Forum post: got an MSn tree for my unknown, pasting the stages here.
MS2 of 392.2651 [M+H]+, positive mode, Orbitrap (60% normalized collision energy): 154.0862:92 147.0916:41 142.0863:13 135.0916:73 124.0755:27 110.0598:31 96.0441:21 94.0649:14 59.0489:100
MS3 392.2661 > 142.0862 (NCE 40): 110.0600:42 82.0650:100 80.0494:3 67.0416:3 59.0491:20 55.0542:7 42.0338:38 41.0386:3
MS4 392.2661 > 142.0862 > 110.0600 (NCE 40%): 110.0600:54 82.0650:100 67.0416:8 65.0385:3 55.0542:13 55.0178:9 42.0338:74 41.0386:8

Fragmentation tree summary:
C20H34N5O3+ -(C13H22N4O)-> C7H12NO2+ -(CH4O)-> C6H8NO+
FORMULA	C20H33N5O3
SMILES	CCC1(C)CN(C(=O)NCC2CC(=O)N(CCOC)C2c2cnn(C)c2C)C1
